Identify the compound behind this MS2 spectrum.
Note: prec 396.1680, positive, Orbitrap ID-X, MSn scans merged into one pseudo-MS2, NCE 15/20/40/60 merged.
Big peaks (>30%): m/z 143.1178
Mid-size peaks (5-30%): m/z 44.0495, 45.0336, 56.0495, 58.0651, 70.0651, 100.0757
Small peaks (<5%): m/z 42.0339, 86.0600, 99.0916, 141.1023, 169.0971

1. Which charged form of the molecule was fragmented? [M+H]+
2. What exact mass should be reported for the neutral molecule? 395.1612
3. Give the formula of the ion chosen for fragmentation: C19H27ClN3O4+
4. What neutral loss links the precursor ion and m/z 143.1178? C12H12ClNO3
5. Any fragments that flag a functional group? 100.0757 = methylene-morpholinium
6. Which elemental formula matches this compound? C19H26ClN3O4
7. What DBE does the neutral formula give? 8
8. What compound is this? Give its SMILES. c1(OCC2CCCO2)ccc(Cl)cc1NC(=O)N1CCN2CCOCC2C1
